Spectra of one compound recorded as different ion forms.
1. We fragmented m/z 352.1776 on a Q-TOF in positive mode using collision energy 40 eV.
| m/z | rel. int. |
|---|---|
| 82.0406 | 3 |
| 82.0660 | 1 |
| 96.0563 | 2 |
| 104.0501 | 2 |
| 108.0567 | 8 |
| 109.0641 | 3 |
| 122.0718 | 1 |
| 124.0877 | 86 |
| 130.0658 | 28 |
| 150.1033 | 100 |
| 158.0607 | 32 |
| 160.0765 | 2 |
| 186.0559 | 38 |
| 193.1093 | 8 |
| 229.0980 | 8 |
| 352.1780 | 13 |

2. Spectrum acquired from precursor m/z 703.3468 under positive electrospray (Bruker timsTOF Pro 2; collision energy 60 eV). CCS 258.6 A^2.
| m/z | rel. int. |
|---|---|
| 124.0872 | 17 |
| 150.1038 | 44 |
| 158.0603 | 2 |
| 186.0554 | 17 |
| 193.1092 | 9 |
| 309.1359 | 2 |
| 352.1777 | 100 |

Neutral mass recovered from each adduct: 351.1703 from 352.1776 as [M+H]+; 351.1698 from 703.3468 as [2M+H]+.
Question: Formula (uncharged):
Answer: C19H21N5O2
Question: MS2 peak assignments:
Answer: from the [2M+H]+ precursor, 352.1777 C19H22N5O2+; 193.1092 C9H13N4O+; 186.0554 C11H8NO2+; 150.1038 C8H12N3+; 124.0872 C6H10N3+
Question: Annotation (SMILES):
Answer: Cc1nc(-c2ccccc2)oc1C(=O)NC(C)c1nnc2n1CCCC2
